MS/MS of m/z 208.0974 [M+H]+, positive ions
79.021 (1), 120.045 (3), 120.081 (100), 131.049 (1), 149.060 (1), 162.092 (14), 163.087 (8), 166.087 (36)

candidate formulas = C8H14FNO4 (-2.7 ppm), C11H13NO3 (+2.8 ppm), C9H15F2NS (+3.8 ppm)
formula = C11H13NO3
fragments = 166.087 C9H12NO2+, 162.092 C10H12NO+, 120.081 C8H10N+
np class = Amino acids and Peptides; Small peptides; Dipeptides
smiles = CC(=O)NC(Cc1ccccc1)C(=O)O
name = N-Acetyl-L-phenylalanine
instrument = Orbitrap ID-X
collision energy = 20% (normalized)
